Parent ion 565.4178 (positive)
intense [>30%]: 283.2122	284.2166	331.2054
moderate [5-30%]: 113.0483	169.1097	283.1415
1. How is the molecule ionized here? [2M+H]+
2. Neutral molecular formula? C14H26N4O2
3. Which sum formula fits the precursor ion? C28H53N8O4+
4. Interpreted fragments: 283.2122 C14H27N4O2+, 169.1097 C7H13N4O+
5. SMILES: CC(C)(C)n1cnc(C(=O)NC(C)(C)C(C)(C)CO)n1
6. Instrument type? Bruker timsTOF Pro 2
7. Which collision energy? stepped 20/40/60 eV
8. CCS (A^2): 247.9
